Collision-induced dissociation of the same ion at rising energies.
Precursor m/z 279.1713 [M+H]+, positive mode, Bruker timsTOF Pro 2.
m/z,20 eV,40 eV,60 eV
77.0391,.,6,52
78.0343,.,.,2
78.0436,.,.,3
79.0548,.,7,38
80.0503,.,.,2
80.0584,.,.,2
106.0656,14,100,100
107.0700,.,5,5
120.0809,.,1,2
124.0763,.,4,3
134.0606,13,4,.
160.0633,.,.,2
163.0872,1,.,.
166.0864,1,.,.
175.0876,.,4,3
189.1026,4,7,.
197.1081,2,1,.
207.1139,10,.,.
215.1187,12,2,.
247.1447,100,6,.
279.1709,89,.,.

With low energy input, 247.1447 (C14H19N2O2+) is the prominent product ion; with high energy input, 106.0656 (C7H8N+) is.
formula	C15H22N2O3
smiles	CCc1ccnc(C(=O)N2CC(OC)CC2COC)c1
